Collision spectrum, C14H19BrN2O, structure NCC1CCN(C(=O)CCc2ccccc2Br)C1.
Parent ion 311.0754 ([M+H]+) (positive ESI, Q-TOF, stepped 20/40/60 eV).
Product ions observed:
big peaks | 101.1083 [C5H13N2+]	104.0629 [C8H8+]	182.9813 [C8H8Br+]	311.0761 [C14H20BrN2O+]
mid-size peaks | 84.0818 [C5H10N+]	103.0555 [C8H7+]	168.9657 [C7H6Br+]
small peaks | 77.0395 [C6H5+]	78.0472 [C6H6+]	90.0475 [C7H6+]
